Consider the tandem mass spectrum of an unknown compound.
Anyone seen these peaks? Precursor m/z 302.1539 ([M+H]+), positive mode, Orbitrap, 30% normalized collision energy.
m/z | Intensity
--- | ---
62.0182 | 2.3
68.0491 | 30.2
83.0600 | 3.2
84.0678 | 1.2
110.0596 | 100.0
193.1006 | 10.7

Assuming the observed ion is [M+H]+, M is 302.1539 - 1.0073 = 301.1466 Da.
Within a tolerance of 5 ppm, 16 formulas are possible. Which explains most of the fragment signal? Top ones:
C21H19NO -0.1 ppm, 96%
C11H17F2N7O +1.2 ppm, 98%
C13H23N3O3S +2.0 ppm, 100%
C18H20FNO2 -3.9 ppm, 96%
Anyone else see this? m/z 62.0182 fits C2H6S+ from C13H23N3O3S but nothing from C11H17F2N7O.
Chosen: C13H23N3O3S. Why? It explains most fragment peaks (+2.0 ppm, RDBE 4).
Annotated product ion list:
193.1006 C7H17N2O2S+, loss of C6H7NO
110.0596 C6H8NO+, loss of C7H16N2O2S
83.0600 C4H7N2+, loss of C9H17NO3S
68.0491 C4H6N+, loss of C9H18N2O3S
The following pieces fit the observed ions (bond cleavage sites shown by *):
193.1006 *N1CCN(S(=O)(=O)CCC)CC1
110.0596 *Cc1c(C)noc1C
83.0600 *N1CCN(*)CC1
Note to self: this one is CCCS(=O)(=O)N1CCN(Cc2c(C)noc2C)CC1, C13H23N3O3S.
